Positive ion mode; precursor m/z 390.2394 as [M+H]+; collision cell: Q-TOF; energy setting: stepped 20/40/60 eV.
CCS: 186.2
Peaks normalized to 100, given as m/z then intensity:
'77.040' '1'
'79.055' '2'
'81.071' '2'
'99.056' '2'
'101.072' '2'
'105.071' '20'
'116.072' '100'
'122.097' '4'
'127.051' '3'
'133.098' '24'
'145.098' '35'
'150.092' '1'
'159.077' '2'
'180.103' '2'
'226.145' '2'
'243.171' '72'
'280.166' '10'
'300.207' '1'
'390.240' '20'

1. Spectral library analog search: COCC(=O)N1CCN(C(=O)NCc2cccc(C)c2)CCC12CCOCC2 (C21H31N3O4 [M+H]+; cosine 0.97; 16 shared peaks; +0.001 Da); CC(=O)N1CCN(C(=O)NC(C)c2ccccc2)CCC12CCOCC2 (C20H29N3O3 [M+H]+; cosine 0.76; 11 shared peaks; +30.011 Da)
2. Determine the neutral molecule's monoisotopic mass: 389.2315
3. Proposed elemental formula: C21H31N3O4
4. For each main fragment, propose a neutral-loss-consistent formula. 243.171 C12H23N2O3+; 145.098 C6H13N2O2+; 116.072 C5H10NO2+
5. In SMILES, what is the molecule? COCC(=O)N1CCN(C(=O)NCc2ccccc2C)CCC12CCOCC2
